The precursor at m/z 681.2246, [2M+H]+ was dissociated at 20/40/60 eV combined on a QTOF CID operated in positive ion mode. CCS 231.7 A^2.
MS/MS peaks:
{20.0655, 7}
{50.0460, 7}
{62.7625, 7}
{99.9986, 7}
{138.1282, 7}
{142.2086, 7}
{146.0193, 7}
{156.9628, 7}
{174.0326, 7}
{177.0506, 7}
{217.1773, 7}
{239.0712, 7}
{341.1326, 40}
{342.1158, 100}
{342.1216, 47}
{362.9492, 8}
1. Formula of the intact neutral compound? C18H17ClN4O
2. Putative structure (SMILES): n1(-c2cccc(C(=O)N(C)CCc3ccc(Cl)cc3)c2)cncn1
3. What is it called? N-[2-(4-chlorophenyl)ethyl]-N-methyl-3-(1H-1,2,4-triazol-1-yl)benzamide
